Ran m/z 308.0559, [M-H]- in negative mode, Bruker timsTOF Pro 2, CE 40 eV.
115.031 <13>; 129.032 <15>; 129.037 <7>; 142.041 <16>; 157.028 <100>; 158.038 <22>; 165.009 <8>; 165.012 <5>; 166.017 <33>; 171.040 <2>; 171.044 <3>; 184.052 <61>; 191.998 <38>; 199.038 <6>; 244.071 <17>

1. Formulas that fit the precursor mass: C12H12ClN5O3 (+1.0 ppm), C13H7F4N5 (-1.9 ppm), C8H18F2NO5PS (+6.6 ppm), C7H14F3N3O5S (+8.3 ppm), C9H15F4NO4S (-8.5 ppm); 66 CHNOPSFCl formulas within 10 ppm
2. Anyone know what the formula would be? C12H12ClN5O3
3. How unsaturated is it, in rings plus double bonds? 9
4. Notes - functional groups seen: amide; benzene ring; aryl chloride
5. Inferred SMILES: O=C(Nc1cc(-n2cnnn2)ccc1Cl)C1COCCO1
